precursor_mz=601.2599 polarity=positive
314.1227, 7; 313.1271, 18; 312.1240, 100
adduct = [2M+Na]+
formula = C13H23NO4S
fragments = 312.1240 C13H23NNaO4S+
instrument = Bruker timsTOF Pro 2
collision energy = stepped 20/40/60 eV
ccs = 241.8
